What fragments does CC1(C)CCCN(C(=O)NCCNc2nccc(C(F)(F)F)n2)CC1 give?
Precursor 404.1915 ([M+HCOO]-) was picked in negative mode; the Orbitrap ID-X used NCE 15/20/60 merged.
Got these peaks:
{"mzs": [41.9981, 44.9977, 162.0278, 231.0493, 358.1855],
 "intensities": [151, 1000, 104, 493, 490]}
